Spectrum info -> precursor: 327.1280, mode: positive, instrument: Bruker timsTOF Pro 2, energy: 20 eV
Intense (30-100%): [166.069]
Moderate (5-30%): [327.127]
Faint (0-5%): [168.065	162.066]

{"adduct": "[M+H]+", "formula": "C17H18N4OS", "fragments": "166.069 C9H12NS+", "smiles": "Cc1csc(C2(NC(=O)c3ccc(C#N)c(C)n3)CCCC2)n1"}
